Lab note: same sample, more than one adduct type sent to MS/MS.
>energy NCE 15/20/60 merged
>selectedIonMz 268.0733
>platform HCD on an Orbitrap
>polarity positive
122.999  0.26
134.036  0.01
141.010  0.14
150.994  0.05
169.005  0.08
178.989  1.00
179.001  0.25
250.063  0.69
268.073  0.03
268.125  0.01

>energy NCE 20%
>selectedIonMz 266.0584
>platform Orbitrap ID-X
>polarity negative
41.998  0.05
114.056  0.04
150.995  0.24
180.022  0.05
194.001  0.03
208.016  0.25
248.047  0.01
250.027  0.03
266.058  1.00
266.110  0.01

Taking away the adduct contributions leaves 267.0660 from 268.0733 as [M+H]+, 267.0657 from 266.0584 as [M-H]-.
- Determine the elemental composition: C13H14ClNO3
- Exercise: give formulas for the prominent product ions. from the [M+H]+ precursor, 250.063 C13H13ClNO2+; 178.989 C9H4ClO2+; 150.994 C8H4ClO+; 122.999 C7H4Cl+
- Annotation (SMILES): CC(C)(O)CNC(=O)c1ccc(Cl)c2occc12
